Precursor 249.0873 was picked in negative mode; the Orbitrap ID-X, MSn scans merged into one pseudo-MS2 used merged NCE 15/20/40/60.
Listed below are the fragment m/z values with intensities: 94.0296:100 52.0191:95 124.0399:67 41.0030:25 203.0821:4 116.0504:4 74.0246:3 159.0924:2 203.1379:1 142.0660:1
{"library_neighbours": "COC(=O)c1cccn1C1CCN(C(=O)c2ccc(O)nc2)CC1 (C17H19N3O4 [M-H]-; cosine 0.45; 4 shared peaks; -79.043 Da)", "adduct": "[M+HCOO]-", "candidate_formulas": "C6H13ClN6 (+0.4 ppm), C6H12F4N2O (+2.6 ppm), C11H12N2O2 (-3.8 ppm)", "formula": "C11H12N2O2", "diagnostic_ions": "74.0246 = glycinate", "class": "Organoheterocyclic compounds > Indoles and derivatives > Indolyl carboxylic acids and derivatives", "smiles": "OC(=O)C(N)Cc1c[nH]c2ccccc12", "name": "D-Tryptophan", "reported_from": "Atractylodes lancea, Solanum lycopersicum, Caenorhabditis elegans, Pisum sativum, among others"}
